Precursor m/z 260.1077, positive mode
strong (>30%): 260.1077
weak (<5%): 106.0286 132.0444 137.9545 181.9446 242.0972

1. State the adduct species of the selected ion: [M+H]+
2. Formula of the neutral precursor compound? C18H13NO
3. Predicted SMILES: O=C(C=Cc1ccc2ccccc2c1)c1cccnc1
4. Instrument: Orbitrap ID-X
5. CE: NCE 20
